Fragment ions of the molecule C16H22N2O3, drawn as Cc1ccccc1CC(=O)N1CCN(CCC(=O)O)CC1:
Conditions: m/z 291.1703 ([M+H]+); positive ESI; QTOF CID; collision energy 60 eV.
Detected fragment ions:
strong (>30%): 105.0705 [C8H9+]
medium (5-30%): 77.0390 [C6H5+] 79.0547 [C6H7+] 99.0919 [C5H11N2+] 103.0544 [C8H7+] 70.0655 [C4H8N+] 84.0689 [C4H8N2+]
weak (<5%): 97.0764 [C5H9N2+]
CCS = 168.7
